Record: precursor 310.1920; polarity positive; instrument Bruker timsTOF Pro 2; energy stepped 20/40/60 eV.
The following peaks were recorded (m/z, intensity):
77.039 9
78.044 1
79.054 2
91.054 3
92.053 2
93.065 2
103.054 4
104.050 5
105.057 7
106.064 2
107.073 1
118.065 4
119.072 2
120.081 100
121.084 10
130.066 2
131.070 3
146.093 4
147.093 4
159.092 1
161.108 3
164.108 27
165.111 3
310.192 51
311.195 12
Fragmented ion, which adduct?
[M+H]+
Composition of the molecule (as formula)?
C19H23N3O
Which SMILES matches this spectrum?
Cc1cc2ncn(CC(O)CN(C)c3ccccc3)c2cc1C
